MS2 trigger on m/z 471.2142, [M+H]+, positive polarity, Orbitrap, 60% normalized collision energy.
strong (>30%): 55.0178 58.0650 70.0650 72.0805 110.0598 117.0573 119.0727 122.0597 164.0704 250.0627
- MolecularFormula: C26H26N6O3
- Which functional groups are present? amide; tertiary amine; aniline nitrogen; benzene ring; piperazine; furan; pyrimidine
- Compound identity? Poseltinib
- Assigned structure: C=CC(=O)Nc1cccc(Oc2nc(Nc3ccc(N4CCN(C)CC4)cc3)nc3ccoc23)c1
